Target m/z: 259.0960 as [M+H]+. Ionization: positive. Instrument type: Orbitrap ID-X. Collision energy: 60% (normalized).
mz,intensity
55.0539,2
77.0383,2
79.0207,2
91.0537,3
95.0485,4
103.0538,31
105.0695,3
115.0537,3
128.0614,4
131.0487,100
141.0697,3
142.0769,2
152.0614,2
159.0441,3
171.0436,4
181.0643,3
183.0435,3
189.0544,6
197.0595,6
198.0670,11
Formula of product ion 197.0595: C13H9O2+. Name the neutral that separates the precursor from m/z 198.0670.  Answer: C2H5O2. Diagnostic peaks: 91.0537 = benzyl/tropylium. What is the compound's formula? C15H14O4. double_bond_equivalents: 9. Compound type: Phenylpropanoids and polyketides / Coumarins and derivatives. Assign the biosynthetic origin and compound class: Shikimates and Phenylpropanoids > Coumarins. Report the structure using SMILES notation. C=C(C)C(=O)Cc1c(OC)ccc2ccc(=O)oc12. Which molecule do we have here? Murrayone. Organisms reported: Murraya gleniei, Murraya paniculata, Murraya exotica.
